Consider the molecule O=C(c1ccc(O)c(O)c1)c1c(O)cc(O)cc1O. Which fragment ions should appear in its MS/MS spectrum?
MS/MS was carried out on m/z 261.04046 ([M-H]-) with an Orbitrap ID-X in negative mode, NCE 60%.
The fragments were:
41.00277 2
63.02343 17 C5H3-
65.00267 36
83.01324 16
107.01321 21 C6H3O2-
108.02106 3 C6H4O2-
109.02888 100 C6H5O2-
151.00290 8 C7H3O4-
